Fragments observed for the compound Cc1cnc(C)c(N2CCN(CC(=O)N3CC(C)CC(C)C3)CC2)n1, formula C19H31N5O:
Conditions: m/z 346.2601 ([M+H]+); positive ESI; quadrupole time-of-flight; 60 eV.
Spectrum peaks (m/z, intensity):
BIG PEAKS, 30-100%: m/z 150.1029 [C8H12N3+]; 176.1191 [C10H14N3+]; 107.0609 [C6H7N2+]; 148.0875 [C8H10N3+]
MID-SIZE PEAKS, 5-30%: m/z 98.0845 [C5H10N2+]; 80.0500 [C5H6N+]; 82.0656 [C5H8N+]; 175.0992 [C9H11N4+]; 190.1216 [C12H16NO+]; 162.1023 [C9H12N3+]; 161.0944; 146.0716 [C8H8N3+]
